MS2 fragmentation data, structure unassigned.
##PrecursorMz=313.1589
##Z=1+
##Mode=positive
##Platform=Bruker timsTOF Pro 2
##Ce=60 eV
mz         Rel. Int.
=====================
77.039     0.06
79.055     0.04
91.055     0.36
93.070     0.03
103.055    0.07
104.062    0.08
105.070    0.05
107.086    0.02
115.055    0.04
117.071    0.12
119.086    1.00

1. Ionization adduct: [M+H]+
2. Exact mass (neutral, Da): 312.1508
3. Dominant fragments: 119.086 C9H11+; 117.071 C9H9+; 104.062 C8H8+; 103.055 C8H7+; 91.055 C7H7+
4. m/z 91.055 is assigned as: C7H7+
5. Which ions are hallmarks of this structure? 91.055 = benzyl/tropylium, 77.039 = phenyl
6. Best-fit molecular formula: C15H24N2O3S
7. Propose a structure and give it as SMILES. Cc1ccc(CC(C)NC(=O)CN(C)S(C)(=O)=O)c(C)c1
8. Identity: N-[1-(2,4-dimethylphenyl)propan-2-yl]-2-(N-methylmethanesulfonamido)acetamide
